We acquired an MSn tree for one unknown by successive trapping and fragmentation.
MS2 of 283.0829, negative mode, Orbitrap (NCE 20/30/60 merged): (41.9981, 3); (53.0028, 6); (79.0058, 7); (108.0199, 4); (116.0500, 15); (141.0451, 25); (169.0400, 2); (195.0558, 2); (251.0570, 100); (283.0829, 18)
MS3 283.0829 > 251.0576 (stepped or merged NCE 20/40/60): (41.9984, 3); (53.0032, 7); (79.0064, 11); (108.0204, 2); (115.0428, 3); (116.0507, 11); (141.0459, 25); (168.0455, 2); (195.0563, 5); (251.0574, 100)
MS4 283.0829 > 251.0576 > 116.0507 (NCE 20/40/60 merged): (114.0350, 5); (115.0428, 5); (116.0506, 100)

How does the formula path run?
C14H11N4O3- -(CH4O)-> C13H7N4O2- -(C5HN3O2)-> C8H6N-
What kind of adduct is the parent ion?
[M-H]-
Composition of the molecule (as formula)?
C14H12N4O3
Predicted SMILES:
COC(=O)c1[nH]ncc1NC(=O)c1ccc2cc[nH]c2c1
